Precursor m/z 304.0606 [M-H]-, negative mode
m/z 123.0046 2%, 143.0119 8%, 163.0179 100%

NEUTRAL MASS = 305.0675
FORMULA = C13H11F4NO3
SMILES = O=C(O)C1CCN(C(=O)c2ccc(F)cc2C(F)(F)F)C1
INSTRUMENT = Bruker timsTOF Pro 2
COLLISION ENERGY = 40 eV
CCS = 161.5
